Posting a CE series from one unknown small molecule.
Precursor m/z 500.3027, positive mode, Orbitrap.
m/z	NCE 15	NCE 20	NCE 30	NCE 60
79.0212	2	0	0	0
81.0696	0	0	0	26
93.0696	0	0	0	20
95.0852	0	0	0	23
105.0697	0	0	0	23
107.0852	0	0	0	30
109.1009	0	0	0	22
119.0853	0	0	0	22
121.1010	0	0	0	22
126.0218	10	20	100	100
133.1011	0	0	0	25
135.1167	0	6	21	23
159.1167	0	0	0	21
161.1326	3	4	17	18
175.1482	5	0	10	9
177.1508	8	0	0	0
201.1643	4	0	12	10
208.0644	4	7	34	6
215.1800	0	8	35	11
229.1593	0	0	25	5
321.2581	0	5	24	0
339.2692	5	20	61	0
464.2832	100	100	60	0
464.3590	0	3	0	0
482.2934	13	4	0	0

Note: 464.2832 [C26H42NO4S+] is the top peak at low CE, replaced by 126.0218 [C2H8NO3S+] once the energy is high.
Q: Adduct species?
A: [M+H]+
Q: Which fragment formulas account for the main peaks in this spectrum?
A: 482.2934 C26H44NO5S+; 464.2832 C26H42NO4S+; 339.2692 C24H35O+; 321.2581 C24H33+; 229.1593 C16H21O+; 215.1800 C16H23+; 208.0644 C7H14NO4S+; 201.1643 C15H21+
Q: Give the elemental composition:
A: C26H45NO6S
Q: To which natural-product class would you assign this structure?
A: Terpenoids; Steroids; Cholane steroids
Q: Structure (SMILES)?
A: CC(CCC(=O)NCCS(=O)(=O)O)C1CCC2C3CCC4CC(O)CCC4(C)C3CC(O)C12C
Q: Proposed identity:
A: Taurodeoxycholic acid
Q: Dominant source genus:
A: Homo
